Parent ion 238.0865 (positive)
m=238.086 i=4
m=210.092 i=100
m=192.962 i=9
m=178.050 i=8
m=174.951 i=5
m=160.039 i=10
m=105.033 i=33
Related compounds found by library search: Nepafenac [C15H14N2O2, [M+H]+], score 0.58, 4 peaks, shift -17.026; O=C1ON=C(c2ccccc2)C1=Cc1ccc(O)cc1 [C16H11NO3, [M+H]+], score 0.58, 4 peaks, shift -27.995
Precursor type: [M+H-H2O]+
Molecular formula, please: C15H13NO3
Major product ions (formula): 210.092 C14H12NO+, 160.039 C9H6NO2+, 105.033 C7H5O+
Diagnostic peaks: 105.033 = benzoyl
Likely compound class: Benzophenones
Propose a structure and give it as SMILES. Nc1c(CC(=O)O)cccc1C(=O)c1ccccc1
Title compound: Amfenac
MS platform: Orbitrap ID-X
Which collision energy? NCE 30
